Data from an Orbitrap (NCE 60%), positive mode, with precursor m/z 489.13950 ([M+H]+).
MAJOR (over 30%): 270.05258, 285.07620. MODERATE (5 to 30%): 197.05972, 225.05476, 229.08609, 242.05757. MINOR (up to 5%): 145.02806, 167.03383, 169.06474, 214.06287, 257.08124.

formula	C24H24O11
smiles	COc1cc2c(=O)c(-c3ccc(O)cc3)coc2cc1OC1OC(COC(C)=O)C(O)C(O)C1O
name	6''-O-ACETYLGLYCITIN
main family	Fabaceae
